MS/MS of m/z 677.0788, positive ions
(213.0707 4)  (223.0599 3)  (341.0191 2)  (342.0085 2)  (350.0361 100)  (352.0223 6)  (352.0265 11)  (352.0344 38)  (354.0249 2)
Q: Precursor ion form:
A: [2M+Na]+
Q: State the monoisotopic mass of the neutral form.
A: 327.0444
Q: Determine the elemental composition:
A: C13H14ClN3O3S
Q: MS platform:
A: Bruker timsTOF Pro 2
Q: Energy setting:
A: 40 eV
Q: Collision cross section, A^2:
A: 243.4
